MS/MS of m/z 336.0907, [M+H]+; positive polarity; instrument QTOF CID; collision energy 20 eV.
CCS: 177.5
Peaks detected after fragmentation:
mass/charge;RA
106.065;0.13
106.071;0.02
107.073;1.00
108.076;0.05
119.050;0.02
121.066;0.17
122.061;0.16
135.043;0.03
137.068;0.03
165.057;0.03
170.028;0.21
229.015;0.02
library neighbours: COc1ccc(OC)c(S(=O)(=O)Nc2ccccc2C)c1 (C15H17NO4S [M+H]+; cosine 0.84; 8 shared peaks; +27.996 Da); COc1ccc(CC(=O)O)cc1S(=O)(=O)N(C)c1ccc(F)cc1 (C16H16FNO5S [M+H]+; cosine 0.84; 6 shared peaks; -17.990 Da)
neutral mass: 335.0827
candidate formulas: C16H17NO5S (+2.0 ppm), C11H24Cl2NO4P (+4.2 ppm), C17H18FNOS2 (+6.1 ppm), C10H17ClF3N3O4 (-7.6 ppm), C11H21Cl2F2N3S (+9.8 ppm); 81 CHNOPSFCl formulas within 10 ppm
formula: C16H17NO5S
fragments: 170.028 C7H8NO2S+; 121.066 C8H9O+; 107.073 C7H9N+
diagnostic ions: 121.066 = methoxybenzyl
groups: carboxylic acid; methoxy; aniline nitrogen; sulfonamide; benzene ring
smiles: c1ccc(C)cc1NS(=O)(=O)c1cc(CC(=O)O)ccc1OC
